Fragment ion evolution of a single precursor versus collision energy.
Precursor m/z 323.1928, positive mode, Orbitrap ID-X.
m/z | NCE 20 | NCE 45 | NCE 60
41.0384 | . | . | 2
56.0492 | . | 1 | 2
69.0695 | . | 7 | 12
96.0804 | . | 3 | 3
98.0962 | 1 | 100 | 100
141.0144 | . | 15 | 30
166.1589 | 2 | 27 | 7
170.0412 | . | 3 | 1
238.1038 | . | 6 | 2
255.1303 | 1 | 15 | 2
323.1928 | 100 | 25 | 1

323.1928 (C18H25F2N2O+) is most intense at low collision energy but is overtaken by 98.0962 (C6H12N+) at high collision energy.
1. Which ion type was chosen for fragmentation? [M+H]+
2. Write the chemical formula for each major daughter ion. 255.1303 C13H17F2N2O+; 166.1589 C11H20N+; 141.0144 C7H3F2O+; 98.0962 C6H12N+; 69.0695 C5H9+
3. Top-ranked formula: C18H24F2N2O
4. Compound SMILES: c1cc(F)c(C(=O)NCC2CCN(C3CCCC3)CC2)c(F)c1
